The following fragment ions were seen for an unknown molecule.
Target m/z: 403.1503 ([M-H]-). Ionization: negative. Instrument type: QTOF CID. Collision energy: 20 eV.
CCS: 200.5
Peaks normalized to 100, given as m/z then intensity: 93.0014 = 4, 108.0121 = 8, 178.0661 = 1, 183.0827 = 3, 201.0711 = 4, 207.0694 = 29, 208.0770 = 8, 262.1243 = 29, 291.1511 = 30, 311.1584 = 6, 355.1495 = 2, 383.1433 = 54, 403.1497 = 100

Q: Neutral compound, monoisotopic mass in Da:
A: 404.1570
Q: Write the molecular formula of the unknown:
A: C21H25FN2O3S
Q: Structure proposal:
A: CCS(=O)(=O)N1CCC(C(=O)NCc2ccc(-c3ccccc3)cc2F)CC1
